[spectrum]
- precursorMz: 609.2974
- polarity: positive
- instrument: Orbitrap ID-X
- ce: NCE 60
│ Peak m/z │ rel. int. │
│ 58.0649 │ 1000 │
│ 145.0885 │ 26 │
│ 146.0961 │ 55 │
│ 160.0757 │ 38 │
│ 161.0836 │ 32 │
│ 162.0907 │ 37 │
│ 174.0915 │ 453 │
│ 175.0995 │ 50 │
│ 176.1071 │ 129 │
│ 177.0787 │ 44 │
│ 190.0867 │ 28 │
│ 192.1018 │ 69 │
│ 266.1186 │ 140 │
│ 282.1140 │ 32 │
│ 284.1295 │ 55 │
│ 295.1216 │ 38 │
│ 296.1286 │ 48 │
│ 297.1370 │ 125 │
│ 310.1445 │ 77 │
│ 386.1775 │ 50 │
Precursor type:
[M]+
What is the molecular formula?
C37H41N2O6+
Structure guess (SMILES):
Oc1c(OC)cc2c3c1Oc1ccc(cc1)CC1c4cc(c(OC)cc4CCN1C)Oc1cc(ccc1O)CC3[N+](C)(C)CC2
Structure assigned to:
tubocurarine chloride
